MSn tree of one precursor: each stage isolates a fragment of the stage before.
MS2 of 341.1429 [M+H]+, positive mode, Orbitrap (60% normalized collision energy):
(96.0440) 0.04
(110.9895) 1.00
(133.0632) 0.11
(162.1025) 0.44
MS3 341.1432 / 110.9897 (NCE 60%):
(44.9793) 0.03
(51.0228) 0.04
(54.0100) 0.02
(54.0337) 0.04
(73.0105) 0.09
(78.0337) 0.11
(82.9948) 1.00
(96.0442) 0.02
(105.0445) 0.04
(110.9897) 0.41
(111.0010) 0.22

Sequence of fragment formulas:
C18H21N4OS+, minus C13H18N4 gives C5H3OS+
Formula: C18H20N4OS
Name: 3-{2-PROPYL-3H-IMIDAZO[4,5-B]PYRIDIN-3-YL}-1-(THIOPHENE-3-CARBONYL)PYRROLIDINE
Smiles: CCCc1nc2cccnc2n1C1CCN(C(=O)c2ccsc2)C1
